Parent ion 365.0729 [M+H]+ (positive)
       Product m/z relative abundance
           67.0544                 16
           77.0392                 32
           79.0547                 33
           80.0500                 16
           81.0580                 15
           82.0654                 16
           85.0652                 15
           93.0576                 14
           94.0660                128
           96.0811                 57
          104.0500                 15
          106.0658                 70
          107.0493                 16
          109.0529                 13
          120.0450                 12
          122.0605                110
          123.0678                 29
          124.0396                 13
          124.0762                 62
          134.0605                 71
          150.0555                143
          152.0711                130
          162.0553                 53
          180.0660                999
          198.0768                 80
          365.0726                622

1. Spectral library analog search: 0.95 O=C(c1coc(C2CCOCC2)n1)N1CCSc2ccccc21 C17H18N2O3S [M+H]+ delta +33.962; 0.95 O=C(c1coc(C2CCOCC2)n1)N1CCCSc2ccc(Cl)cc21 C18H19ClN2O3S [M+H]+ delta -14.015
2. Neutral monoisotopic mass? 364.0648
3. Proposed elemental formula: C17H17ClN2O3S
4. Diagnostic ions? 77.0392 = phenyl
5. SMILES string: O=C(c1coc(C2CCOCC2)n1)N1CCSc2ccc(Cl)cc21
6. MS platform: Bruker timsTOF Pro 2
7. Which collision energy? stepped 20/40/60 eV
8. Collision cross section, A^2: 184.4
